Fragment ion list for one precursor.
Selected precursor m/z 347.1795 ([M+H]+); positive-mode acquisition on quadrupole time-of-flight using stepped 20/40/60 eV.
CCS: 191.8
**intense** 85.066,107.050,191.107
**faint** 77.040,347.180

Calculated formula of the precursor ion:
C19H27N2O2S+
The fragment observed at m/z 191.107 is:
C12H15O2+
Are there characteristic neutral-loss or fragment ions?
107.050 = hydroxybenzyl
Suggest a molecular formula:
C19H26N2O2S
Equivalents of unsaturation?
8
SMILES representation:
CCc1cnc(CN(C)Cc2ccc(OCC3CCCO3)cc2)s1
